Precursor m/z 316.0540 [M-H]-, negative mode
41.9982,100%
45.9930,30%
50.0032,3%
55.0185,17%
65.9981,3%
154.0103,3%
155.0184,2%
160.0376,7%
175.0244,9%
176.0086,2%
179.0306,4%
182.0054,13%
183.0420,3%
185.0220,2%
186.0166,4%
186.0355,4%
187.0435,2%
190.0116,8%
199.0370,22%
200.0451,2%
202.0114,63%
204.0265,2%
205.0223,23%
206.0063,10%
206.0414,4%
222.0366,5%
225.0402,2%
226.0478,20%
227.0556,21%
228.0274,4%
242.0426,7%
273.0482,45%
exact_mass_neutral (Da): 317.0623. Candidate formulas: C8H15ClF2N5O2P (-2.3 ppm), C10H10ClF2N7O (+2.9 ppm), C12H10F3N3O4 (-3.4 ppm); 36 CHNOPSFCl formulas within 5 ppm. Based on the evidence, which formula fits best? C12H10F3N3O4. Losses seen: CHNO (isocyanic acid) to 273.0482. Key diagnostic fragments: 41.9982 = cyanate. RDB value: 8. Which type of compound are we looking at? Azolidines / Imidazolidines. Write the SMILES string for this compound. FC(F)(F)c1cc(N2C(=O)NC(C)(C)C2=O)ccc1[N+](=O)[O-]. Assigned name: nilutamide. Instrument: Orbitrap ID-X. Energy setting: 60% (normalized).
